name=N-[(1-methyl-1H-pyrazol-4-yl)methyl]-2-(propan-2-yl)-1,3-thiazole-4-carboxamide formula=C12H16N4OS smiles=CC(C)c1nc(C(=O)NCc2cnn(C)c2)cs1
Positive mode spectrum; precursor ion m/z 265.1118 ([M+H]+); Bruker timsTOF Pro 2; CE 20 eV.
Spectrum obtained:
Large, over 30%: 95.0612 [C5H7N2+]
Medium, 5 to 30%: 154.0335 [C7H8NOS+] 183.0596 [C8H11N2OS+] 265.1124 [C12H17N4OS+]
Small, up to 5%: 83.0618 [C4H7N2+]
Collision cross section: 170.7
